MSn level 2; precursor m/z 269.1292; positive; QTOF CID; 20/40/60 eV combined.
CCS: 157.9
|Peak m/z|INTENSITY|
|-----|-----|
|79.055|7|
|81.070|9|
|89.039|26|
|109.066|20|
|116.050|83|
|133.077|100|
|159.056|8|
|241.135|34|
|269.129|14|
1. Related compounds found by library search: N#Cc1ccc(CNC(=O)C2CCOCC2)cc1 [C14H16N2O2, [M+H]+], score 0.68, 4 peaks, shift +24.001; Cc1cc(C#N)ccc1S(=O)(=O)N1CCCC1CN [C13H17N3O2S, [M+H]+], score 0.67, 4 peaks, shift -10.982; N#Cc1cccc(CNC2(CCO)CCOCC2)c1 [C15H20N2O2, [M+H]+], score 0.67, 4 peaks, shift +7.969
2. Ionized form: [M+H]+
3. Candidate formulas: C9H16N8S (+0.2 ppm), C16H16N2O2 (+2.8 ppm), C14H21O3P (-3.4 ppm), C11H17ClN6 (+6.0 ppm); 19 CHNOPSFCl formulas within 10 ppm
4. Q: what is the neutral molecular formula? C16H16N2O2
5. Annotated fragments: 241.135 C15H17N2O+, 133.077 C8H9N2+, 116.050 C8H6N+
6. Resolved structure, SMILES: N#Cc1ccccc1CN1C(=O)CC2(CCCC2)C1=O
